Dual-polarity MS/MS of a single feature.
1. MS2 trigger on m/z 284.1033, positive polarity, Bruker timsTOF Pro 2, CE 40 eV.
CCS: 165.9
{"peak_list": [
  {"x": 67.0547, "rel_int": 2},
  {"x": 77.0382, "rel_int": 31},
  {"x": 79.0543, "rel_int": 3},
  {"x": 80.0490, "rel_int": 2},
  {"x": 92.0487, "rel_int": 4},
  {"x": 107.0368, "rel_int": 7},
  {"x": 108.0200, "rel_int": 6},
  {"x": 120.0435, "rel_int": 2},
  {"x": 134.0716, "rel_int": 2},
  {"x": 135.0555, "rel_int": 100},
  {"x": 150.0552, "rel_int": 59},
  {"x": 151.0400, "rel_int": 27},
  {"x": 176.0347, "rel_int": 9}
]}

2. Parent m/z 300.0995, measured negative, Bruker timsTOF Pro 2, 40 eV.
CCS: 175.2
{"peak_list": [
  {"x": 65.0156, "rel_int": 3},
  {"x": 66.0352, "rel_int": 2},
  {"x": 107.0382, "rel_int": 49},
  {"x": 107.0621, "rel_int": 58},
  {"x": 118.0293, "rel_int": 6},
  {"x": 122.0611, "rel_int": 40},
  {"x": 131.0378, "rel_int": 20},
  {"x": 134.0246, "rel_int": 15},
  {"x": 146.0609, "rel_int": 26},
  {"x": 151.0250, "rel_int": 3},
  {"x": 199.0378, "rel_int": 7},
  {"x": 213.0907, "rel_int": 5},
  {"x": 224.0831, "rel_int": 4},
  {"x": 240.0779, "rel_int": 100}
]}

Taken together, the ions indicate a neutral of 301.1066 from 284.1033 as [M+H-H2O]+; 301.1068 from 300.0995 as [M-H]-.
Chemical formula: C15H15N3O4. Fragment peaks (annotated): from the [M+H-H2O]+ precursor, 176.0347 C9H6NO3+, 151.0400 C8H7O3+, 150.0552 C8H8NO2+, 135.0555 C7H7N2O+, 77.0382 C6H5+. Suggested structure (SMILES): COc1cc(NC(=O)c2cc(C3CC3)[nH]n2)ccc1C(=O)O.
